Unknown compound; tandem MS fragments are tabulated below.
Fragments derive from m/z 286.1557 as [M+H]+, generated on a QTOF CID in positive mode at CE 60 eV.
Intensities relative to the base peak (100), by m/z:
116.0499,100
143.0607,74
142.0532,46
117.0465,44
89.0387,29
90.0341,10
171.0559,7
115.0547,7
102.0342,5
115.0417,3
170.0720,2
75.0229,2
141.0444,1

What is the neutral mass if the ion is [M+H]+? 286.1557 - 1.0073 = 285.1484 Da.
Note: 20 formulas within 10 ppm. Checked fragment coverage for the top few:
C9H19N9S 0.0 ppm, 46%
C7H21FN7O2P +2.1 ppm, 48%
C16H19N3O2 +2.4 ppm, 85%
C9H16FN9O +7.9 ppm, 77%
Looks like C16H19N3O2 is the answer: fragments fit, +2.4 ppm, RDBE 9.
Key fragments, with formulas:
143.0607 C9H7N2+, loss of C7H13NO2
142.0532 C9H6N2+, loss of C7H14NO2
116.0499 C8H6N+, loss of C8H14N2O2
90.0341 C6H4N+, loss of C10H16N2O2
89.0387 C7H5+, loss of C9H15N3O2
Likely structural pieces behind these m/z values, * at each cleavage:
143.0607 *c1cccc(-n2cccn2)c1
142.0532 *c1cccc(-n2cccn2)c1
Thus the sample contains 3,3-dimethyl-4-[3-(1H-pyrazol-1-yl)benzoyl]morpholine (C16H19N3O2), drawn as CC1(C)COCCN1C(=O)c1cccc(-n2cccn2)c1.
